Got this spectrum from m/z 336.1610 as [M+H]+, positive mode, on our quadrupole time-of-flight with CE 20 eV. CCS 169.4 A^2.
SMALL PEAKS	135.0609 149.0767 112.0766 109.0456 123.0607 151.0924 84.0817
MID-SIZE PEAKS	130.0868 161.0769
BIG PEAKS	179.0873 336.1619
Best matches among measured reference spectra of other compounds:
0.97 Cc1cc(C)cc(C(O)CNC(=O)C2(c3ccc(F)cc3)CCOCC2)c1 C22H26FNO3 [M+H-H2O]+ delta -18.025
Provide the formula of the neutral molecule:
C18H22FNO4
Putative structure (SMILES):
c1ccc(F)cc1C1(C(=O)N2CCC(C)(C(=O)O)C2)CCOCC1
